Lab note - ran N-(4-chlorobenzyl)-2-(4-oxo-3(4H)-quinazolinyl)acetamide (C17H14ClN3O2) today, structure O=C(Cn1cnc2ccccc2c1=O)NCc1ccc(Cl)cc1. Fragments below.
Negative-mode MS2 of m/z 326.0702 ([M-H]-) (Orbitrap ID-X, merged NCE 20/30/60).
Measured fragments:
41.9982 , 72
102.0349 , 37
131.0615 , 32
135.9955 , 34
138.0111 , 27
145.0406 , 560
159.0562 , 999
166.0059 , 72
177.0664 , 74
326.0692 , 454
